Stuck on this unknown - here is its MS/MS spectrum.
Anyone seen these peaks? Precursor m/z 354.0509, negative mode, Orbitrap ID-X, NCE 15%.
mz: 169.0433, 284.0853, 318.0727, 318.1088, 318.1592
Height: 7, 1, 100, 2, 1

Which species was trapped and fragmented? [M+Cl]-
Empirical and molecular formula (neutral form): C15H17N3OS2
functional_groups: amide, benzene ring, thiophene
Structure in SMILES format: c1(CC)cc(C(=O)NNC(=S)NCc2ccccc2)cs1
